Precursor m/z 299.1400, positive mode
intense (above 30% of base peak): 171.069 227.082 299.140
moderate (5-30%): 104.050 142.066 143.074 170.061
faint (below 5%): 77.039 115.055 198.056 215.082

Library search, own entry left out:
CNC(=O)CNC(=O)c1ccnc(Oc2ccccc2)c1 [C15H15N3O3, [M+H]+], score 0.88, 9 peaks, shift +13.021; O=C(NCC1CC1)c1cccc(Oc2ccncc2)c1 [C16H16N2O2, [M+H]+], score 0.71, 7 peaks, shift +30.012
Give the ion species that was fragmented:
[M+H]+
Candidate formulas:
C10H24ClN4O2P (+0.6 ppm), C15H23O4P (-2.3 ppm), C17H18N2O3 (+3.3 ppm), C12H27ClN2S2 (+7.7 ppm), C14H19F5O (-9.7 ppm); 32 CHNOPSFCl formulas within 10 ppm
Assigned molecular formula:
C17H18N2O3
Formula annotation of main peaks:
227.082 C13H11N2O2+, 215.082 C12H11N2O2+, 198.056 C12H8NO2+, 171.069 C11H9NO+, 170.061 C11H8NO+, 143.074 C10H9N+, 142.066 C10H8N+, 77.039 C6H5+
Informative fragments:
77.039 = phenyl
Write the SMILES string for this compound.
CC1(CO)CCN1C(=O)c1ccnc(Oc2ccccc2)c1
Instrument:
Bruker timsTOF Pro 2
CE:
stepped 20/40/60 eV
